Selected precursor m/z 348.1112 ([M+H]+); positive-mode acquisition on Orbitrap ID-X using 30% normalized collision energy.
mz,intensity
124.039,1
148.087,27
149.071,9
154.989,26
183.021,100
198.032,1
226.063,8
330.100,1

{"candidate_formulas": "C17H18ClN3O3 (+0.7 ppm), C15H20ClF2N3S (+1.4 ppm), C9H16F3N5O6 (-3.9 ppm), C11H18F4N3O3P (+5.0 ppm); 37 CHNOPSFCl formulas within 5 ppm", "formula": "C17H18ClN3O3", "smiles": "CCOc1ccc(C(=O)NCCNC(=O)c2ccccn2)cc1Cl"}
